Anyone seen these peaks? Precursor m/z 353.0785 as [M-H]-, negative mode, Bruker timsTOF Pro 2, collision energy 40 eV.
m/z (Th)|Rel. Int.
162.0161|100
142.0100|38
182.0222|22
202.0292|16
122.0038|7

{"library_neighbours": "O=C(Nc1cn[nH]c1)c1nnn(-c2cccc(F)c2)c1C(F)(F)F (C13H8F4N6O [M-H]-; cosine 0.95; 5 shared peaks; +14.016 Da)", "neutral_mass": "354.0852", "formula": "C14H10F4N6O", "groups": "amide; benzene ring; pyrazole; trifluoromethyl; aryl fluoride", "smiles": "Cn1cc(NC(=O)c2nnn(-c3ccc(F)cc3)c2C(F)(F)F)cn1"}
